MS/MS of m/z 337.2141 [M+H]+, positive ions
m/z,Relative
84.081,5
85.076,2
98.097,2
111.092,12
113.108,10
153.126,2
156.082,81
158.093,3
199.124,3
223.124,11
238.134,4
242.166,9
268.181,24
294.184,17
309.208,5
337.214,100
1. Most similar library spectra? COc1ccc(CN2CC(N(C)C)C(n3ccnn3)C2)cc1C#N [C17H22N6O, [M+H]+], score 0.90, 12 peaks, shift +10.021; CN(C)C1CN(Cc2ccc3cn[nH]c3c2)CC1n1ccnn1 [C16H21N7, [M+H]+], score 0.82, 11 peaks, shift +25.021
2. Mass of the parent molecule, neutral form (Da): 336.2062
3. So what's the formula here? C19H24N6
4. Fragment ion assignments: 268.181 C17H22N3+, 156.082 C11H10N+, 111.092 C6H11N2+
5. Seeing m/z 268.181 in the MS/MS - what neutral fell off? C2H3N3
6. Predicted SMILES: Cc1cc(CN2CC(N(C)C)C(n3ccnn3)C2)cc2cccnc12
7. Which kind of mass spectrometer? Bruker timsTOF Pro 2
8. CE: 20 eV
9. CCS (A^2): 183.7
